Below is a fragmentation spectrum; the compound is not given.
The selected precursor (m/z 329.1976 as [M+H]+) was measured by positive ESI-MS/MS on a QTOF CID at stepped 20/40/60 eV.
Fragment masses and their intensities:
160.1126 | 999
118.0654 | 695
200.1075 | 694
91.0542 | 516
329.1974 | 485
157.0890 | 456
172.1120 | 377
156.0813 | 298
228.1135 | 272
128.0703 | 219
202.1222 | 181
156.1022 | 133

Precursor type [M+H]+; M(neutral) = 329.1976 - 1.0073 = 328.1903 Da.
Mass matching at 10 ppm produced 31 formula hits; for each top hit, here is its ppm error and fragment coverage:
C11H24N10S -0.9 ppm, 76%
C18H24N4O2 +1.2 ppm, 100%
C11H21FN10O +5.9 ppm, 91%
C14H20N10 +9.4 ppm, 93%
C13H22F2N8 -9.8 ppm, 81%
Unlike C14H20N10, C18H24N4O2 can explain m/z 128.0703, namely as C6H10NO2+.
Scoring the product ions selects C18H24N4O2 (mass error +1.2 ppm, RDBE 9).
Key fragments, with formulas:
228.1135 C13H14N3O+, loss of C5H11NO
128.0703 C6H10NO2+, loss of C12H15N3
91.0542 C7H7+, loss of C11H18N4O2
Likely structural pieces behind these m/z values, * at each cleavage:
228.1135 *C(=O)c1nnn(-c2ccc(C)cc2)c1C(C)C
128.0703 *C(=O)N1CCOC(C)C1
91.0542 *c1ccc(C)cc1
Record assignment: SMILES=c1cc(C)ccc1-n1nnc(C(=O)N2CCOC(C)C2)c1C(C)C; formula=C18H24N4O2
